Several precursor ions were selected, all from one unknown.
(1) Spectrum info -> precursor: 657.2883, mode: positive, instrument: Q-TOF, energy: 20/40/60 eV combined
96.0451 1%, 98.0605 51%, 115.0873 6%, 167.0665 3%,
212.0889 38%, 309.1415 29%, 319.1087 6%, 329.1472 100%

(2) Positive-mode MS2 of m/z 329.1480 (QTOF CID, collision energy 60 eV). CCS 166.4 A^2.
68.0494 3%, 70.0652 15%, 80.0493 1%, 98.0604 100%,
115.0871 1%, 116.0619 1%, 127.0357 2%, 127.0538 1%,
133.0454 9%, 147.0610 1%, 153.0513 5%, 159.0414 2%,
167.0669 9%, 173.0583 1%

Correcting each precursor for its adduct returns 328.1405 from 657.2883 as [2M+H]+, 328.1407 from 329.1480 as [M+H]+.
Q: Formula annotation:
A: C16H19F3N2O2
Q: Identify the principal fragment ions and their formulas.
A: from the [2M+H]+ precursor, 329.1472 C16H20F3N2O2+, 309.1415 C16H19F2N2O2+, 115.0873 C5H11N2O+, 98.0605 C5H8NO+
Q: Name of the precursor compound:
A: N-(1-methyl-5-oxopyrrolidin-3-yl)-3-[4-(trifluoromethyl)phenyl]butanamide
Q: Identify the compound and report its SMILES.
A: CC(CC(=O)NC1CC(=O)N(C)C1)c1ccc(C(F)(F)F)cc1
